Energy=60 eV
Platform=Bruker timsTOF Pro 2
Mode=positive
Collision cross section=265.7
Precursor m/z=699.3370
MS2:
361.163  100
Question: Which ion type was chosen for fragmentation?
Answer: [2M+Na]+
Question: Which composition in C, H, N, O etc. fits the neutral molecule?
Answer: C19H22N4O2
